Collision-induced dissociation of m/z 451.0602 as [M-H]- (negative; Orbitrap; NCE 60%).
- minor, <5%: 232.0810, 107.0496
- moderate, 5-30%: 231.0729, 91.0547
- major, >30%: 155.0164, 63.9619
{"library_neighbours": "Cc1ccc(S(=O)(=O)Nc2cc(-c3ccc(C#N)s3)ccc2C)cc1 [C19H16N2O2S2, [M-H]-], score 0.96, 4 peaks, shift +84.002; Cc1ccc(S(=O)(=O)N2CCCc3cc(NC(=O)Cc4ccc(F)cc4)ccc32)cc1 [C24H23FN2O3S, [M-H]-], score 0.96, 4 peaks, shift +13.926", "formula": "C20H18F2N2O4S2", "smiles": "Cc1ccc(S(=O)(=O)Nc2cc(F)c(F)cc2NS(=O)(=O)c2ccc(C)cc2)cc1", "name": "N,N'-(4,5-Difluoro-1,2-phenylene)bis(4-methylbenzenesulfonamide)"}
